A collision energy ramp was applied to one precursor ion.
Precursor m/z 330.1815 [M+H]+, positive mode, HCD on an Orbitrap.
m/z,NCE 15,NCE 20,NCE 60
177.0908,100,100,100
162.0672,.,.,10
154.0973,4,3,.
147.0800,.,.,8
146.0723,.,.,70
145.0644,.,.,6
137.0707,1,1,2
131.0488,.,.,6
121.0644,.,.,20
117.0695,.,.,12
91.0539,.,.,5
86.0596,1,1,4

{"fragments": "177.0908 C11H13O2+; 121.0644 C8H9O+; 117.0695 C9H9+", "formula": "C18H23N3O3", "smiles": "COc1cc2c(cc1OC)C(NC(=O)CCCn1cccn1)CC2", "name": "N-(5,6-dimethoxy-2,3-dihydro-1H-inden-1-yl)-4-(1H-pyrazol-1-yl)butanamide"}
